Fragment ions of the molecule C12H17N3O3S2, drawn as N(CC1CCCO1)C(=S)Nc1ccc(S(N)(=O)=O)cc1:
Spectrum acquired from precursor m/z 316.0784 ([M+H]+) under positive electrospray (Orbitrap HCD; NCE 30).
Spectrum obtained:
BIG PEAKS (over 30%): m/z 102.0910, 85.0645, 316.0779
MID-SIZE PEAKS (5 to 30%): m/z 67.0539, 214.9940, 84.0805, 57.0696, 101.0416, 43.0177, 156.0109
SMALL PEAKS (up to 5%): m/z 173.0377, 232.0206, 56.0493
